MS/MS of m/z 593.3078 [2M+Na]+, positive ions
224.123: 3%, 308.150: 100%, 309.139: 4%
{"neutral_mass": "285.1590", "formula": "C15H19N5O", "instrument": "Bruker timsTOF Pro 2", "collision_energy": "20 eV", "ccs": "232.0"}
